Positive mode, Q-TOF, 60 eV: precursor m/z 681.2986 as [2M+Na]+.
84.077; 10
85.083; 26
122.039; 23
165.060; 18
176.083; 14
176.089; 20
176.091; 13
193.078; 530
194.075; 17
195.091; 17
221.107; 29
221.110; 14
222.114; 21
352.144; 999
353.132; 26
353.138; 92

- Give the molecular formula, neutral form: C18H20FN3O2
- RDB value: 10
- What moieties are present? amide, aniline nitrogen, benzene ring, piperidine, aryl fluoride
- Canonical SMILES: O=C(c1cc(C2CC2)on1)N1CCC(Nc2ccccc2F)CC1
